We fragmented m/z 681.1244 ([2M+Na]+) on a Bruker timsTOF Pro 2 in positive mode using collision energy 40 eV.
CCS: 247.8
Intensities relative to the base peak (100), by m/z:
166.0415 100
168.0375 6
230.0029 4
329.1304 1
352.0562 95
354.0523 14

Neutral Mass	329.0668
Formula	C13H16FN3O2S2
Smiles	c1(C(C)S(=O)(=O)Cc2nsc(N(C)C)n2)ccccc1F
